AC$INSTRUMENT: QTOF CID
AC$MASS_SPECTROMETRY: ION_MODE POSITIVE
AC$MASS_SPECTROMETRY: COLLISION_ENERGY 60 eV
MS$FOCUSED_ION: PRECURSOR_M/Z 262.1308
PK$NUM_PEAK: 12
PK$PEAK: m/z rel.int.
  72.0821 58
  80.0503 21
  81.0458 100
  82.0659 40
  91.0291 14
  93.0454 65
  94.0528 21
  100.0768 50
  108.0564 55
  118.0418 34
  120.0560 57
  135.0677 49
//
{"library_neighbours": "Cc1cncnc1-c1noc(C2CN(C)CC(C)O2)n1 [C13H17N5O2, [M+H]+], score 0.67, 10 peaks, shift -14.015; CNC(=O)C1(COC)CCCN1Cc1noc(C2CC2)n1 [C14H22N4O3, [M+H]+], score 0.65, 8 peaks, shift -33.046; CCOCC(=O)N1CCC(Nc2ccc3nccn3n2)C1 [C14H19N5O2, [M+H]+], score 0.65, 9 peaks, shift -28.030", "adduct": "[M+H]+", "candidate_formulas": "C10H20N3O3P (-2.7 ppm), C12H15N5O2 (+3.6 ppm), C7H15F4N5O (+8.6 ppm); 12 CHNOPSFCl formulas within 10 ppm", "formula": "C12H15N5O2", "smiles": "Cc1cncnc1-c1noc(C2CNCC(C)O2)n1", "name": "(2R,6R)-2-methyl-6-[3-(5-methylpyrimidin-4-yl)-1,2,4-oxadiazol-5-yl]morpholine"}
